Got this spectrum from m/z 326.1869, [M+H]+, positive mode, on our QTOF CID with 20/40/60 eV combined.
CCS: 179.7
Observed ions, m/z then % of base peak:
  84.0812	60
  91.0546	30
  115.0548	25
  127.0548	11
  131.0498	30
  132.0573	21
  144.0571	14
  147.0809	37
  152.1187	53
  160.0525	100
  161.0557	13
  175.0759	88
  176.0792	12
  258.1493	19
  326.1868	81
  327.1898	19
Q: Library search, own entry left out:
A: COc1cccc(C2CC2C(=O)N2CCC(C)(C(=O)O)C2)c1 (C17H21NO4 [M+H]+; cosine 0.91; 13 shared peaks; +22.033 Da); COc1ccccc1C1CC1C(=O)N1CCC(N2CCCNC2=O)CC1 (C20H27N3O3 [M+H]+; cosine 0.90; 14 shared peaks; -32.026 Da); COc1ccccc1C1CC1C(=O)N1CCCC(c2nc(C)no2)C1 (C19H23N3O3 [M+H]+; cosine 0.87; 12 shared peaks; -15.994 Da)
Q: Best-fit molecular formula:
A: C19H23N3O2
Q: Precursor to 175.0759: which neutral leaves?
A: C8H13N3
Q: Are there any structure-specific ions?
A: 91.0546 = benzyl/tropylium, 84.0812 = tetrahydropyridinium (piperidine type)
Q: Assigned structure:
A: COc1ccccc1C1CC1C(=O)N1CCCC(n2cccn2)C1
